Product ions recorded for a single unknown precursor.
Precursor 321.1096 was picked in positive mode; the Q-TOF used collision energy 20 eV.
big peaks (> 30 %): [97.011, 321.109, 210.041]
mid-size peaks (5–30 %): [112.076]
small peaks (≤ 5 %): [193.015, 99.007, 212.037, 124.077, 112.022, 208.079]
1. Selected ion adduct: [M+H]+
2. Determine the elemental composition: C16H20N2OS2
3. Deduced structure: NC1CCC(C(=O)N(Cc2cccs2)Cc2cccs2)C1
4. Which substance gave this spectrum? 3-amino-N,N-bis[(thiophen-2-yl)methyl]cyclopentane-1-carboxamide
